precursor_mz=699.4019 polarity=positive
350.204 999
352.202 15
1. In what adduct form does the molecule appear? [2M+H]+
2. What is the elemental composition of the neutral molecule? C19H25F2N3O
3. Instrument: Bruker timsTOF Pro 2
4. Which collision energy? 20 eV
5. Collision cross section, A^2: 267.9
